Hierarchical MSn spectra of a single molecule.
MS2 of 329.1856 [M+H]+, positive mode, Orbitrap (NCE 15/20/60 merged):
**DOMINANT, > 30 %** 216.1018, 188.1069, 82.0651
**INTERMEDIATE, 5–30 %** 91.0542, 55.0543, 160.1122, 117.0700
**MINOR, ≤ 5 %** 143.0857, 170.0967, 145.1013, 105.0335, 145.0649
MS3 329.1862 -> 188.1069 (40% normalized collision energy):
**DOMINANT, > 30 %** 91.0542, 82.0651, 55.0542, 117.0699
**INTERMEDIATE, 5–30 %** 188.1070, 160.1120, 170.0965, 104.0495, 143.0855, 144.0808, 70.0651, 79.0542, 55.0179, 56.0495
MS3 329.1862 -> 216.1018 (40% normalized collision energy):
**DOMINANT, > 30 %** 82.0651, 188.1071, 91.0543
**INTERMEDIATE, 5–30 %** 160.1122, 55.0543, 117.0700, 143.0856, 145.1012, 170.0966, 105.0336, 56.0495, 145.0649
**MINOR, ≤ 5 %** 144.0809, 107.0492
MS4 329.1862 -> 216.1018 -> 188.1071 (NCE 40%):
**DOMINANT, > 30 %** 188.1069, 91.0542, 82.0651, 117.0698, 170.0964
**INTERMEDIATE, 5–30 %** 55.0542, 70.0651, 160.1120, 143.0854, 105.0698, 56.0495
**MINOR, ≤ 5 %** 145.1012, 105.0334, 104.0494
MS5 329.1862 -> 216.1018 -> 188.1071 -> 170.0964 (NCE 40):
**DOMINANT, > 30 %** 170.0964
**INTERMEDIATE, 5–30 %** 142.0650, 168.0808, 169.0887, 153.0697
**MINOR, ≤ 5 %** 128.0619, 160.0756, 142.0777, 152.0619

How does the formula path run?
C19H25N2O3+ -(C7H11NO2)-> C12H14NO+
C19H25N2O3+ -(C6H11NO)-> C13H14NO2+ -(CO)-> C12H14NO+ -(H2O)-> C12H12N+
Which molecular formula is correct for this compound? C19H24N2O3
Which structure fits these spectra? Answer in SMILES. O=C(NCC1C2COCC12)C(c1ccccc1)N1CCCCC1=O
